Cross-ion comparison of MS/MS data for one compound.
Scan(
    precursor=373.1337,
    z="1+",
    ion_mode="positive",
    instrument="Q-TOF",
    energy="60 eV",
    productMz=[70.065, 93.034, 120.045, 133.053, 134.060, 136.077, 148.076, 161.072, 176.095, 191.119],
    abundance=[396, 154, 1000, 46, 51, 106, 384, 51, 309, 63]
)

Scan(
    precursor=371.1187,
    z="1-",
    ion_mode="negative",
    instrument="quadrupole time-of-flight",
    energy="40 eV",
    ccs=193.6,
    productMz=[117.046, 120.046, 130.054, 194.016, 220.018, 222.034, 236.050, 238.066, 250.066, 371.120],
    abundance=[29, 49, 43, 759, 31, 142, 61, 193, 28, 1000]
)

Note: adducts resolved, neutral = 372.1264 from 373.1337 as [M+H]+; 372.1260 from 371.1187 as [M-H]-.
{"formula": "C18H20N4O3S", "fragments": "from the [M-H]- precursor, 238.066 C10H12N3O2S-; 222.034 C9H8N3O2S-; 194.016 C8H6N2O2S-; 130.054 C8H6N2-; 120.046 C7H6NO-", "smiles": "O=S1(=O)NC(CN2CCN(c3ccc(O)cc3)CC2)=Nc2ccccc21", "name": "3-{[4-(4-hydroxyphenyl)piperazin-1-yl]methyl}-2H-1lambda6,2,4-benzothiadiazine-1,1-dione"}
